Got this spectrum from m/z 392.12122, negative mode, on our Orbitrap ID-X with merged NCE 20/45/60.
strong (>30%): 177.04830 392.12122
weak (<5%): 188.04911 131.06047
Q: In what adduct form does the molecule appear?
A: [M-H]-
Q: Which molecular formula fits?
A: C17H23N5O2S2
Q: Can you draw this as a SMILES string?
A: Cc1nn(CCNS(=O)(=O)c2c(C)nn(C)c2C)c(C)c1-c1ccsc1
